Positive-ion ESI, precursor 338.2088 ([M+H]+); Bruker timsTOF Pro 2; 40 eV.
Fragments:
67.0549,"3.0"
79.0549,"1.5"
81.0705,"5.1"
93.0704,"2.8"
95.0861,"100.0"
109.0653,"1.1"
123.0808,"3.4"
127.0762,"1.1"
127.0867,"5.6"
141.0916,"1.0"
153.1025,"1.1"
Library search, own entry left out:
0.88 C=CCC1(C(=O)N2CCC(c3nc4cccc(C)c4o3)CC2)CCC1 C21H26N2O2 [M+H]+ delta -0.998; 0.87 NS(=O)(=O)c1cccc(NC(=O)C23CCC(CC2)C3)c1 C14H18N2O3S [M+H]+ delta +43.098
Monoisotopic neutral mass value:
337.2002
Formulas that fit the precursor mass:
C17H27N3O4 (+4.1 ppm), C17H28ClN5 (-5.3 ppm), C11H28N7O3P (+7.1 ppm), C15H27N7S (-9.9 ppm); 26 CHNOPSFCl formulas within 10 ppm
Which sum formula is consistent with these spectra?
C17H27N3O4
Which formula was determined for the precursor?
C17H28N3O4+
Fragmentation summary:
127.0867 C6H11N2O+; 123.0808 C8H11O+; 95.0861 C7H11+; 81.0705 C6H9+; 67.0549 C5H7+
Translate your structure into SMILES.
CC(NC(=O)CC1CCC(C(=O)O)CC1)c1nc(C(C)(C)C)no1
Putative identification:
4-({[1-(3-tert-butyl-1,2,4-oxadiazol-5-yl)ethyl]carbamoyl}methyl)cyclohexane-1-carboxylic acid
